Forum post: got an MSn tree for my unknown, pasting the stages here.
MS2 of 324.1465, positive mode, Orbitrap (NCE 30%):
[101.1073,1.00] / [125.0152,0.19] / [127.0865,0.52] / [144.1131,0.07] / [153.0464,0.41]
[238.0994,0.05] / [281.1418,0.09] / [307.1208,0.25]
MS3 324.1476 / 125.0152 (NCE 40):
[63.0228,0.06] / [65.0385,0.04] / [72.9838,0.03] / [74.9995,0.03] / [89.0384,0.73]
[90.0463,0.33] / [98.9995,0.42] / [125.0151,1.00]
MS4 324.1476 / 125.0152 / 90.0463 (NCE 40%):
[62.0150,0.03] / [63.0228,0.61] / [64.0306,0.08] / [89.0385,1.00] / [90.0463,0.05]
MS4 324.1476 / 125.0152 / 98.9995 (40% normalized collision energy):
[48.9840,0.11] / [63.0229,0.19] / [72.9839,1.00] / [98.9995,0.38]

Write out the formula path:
C16H23ClN3O2+, minus C9H17N3O2 gives C7H6Cl+, minus Cl gives C7H6+
C16H23ClN3O2+, minus C9H17N3O2 gives C7H6Cl+, minus C2H2 gives C5H4Cl+
{"adduct": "[M+H]+", "formula": "C16H22ClN3O2", "smiles": "C(C)(Cc1cccc(Cl)c1)C(=O)N1CCCN(C(N)=O)CC1"}
